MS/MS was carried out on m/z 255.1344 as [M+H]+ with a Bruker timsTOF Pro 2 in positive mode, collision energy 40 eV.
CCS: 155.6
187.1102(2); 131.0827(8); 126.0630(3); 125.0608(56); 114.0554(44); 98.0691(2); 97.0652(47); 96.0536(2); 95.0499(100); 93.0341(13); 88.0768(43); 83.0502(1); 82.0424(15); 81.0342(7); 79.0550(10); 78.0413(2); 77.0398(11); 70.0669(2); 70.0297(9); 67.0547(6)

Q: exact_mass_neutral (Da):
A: 254.1267
Q: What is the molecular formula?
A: C12H18N2O4
Q: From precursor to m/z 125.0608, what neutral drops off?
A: C5H10N2O2
Q: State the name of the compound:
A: N-[1-(furan-2-yl)-2-methoxyethyl]morpholine-4-carboxamide
Q: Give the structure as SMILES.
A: COCC(NC(=O)N1CCOCC1)c1ccco1
